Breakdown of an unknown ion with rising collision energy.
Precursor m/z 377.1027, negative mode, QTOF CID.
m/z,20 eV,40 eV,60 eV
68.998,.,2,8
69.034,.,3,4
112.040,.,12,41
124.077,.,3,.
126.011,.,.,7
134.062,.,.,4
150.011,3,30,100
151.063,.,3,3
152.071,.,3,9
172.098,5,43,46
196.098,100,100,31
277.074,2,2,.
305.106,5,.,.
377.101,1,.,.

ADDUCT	[M-H]-
FORMULA	C17H19ClN4O4
SMILES	O=C(O)CCN(CC1CCCO1)C(=O)c1cn(-c2ccccc2Cl)nn1
